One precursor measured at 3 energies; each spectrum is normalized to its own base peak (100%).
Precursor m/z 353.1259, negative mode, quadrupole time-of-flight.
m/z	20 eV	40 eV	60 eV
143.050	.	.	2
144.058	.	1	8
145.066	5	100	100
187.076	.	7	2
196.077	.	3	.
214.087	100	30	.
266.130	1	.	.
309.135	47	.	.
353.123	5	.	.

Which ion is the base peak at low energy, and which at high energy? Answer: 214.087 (C13H12NO2-) and 145.066 (C10H9O-), respectively.
Which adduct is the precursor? [M-H]-. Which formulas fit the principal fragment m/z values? 309.135 C17H17N4O2-; 214.087 C13H12NO2-; 145.066 C10H9O-. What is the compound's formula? C18H18N4O4. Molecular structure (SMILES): Cc1cc2occ(C(=O)N3Cc4nnc(C)n4CC3C(=O)O)c2cc1C. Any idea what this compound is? 7-(5,6-dimethyl-1-benzofuran-3-carbonyl)-3-methyl-5H,6H,7H,8H-[1,2,4]triazolo[4,3-a]pyrazine-6-carboxylic acid.
